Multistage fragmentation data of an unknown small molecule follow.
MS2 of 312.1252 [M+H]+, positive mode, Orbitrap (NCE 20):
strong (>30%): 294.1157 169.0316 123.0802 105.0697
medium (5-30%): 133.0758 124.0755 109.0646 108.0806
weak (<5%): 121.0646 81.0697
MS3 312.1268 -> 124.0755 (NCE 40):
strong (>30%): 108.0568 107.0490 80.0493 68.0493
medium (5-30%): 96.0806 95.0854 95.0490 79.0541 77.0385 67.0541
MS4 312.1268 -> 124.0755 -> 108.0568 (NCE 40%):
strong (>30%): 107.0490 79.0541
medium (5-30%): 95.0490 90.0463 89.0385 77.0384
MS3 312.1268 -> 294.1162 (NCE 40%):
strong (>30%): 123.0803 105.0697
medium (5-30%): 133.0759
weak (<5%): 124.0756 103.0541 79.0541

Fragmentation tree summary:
C15H22NO4S+ -(C8H12O3S)-> C7H10NO+ -(H2N)-> C7H8O+
C15H22NO4S+ -(H2O)-> C15H20NO3S+
formula: C15H21NO4S
smiles: Cc1ccc(C)c(S(=O)(=O)N2CCCC2CCC(=O)O)c1
